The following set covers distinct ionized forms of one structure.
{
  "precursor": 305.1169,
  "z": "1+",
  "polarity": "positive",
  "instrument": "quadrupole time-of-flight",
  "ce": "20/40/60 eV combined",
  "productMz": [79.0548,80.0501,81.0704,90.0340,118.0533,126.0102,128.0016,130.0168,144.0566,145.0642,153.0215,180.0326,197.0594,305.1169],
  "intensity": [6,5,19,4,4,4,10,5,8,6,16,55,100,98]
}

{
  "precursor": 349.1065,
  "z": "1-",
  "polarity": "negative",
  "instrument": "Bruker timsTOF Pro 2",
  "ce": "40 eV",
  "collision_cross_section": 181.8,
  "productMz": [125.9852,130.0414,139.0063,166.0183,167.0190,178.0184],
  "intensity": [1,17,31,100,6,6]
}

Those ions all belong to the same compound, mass 304.1096 from 305.1169 as [M+H]+, 304.1083 from 349.1065 as [M+HCOO]-.
Question: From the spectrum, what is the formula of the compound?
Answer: C15H17ClN4O
Question: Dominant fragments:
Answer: from the [M+H]+ precursor, 197.0594 C8H10ClN4+, 180.0326 C8H7ClN3+, 81.0704 C6H9+, 80.0501 C5H6N+, 79.0548 C6H7+
Question: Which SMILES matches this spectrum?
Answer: O=C(NCCc1cnc2c(Cl)cnn2c1)C1CC=CCC1
Question: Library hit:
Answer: N-(2-{3-chloropyrazolo[1,5-a]pyrimidin-6-yl}ethyl)cyclohex-3-ene-1-carboxamide
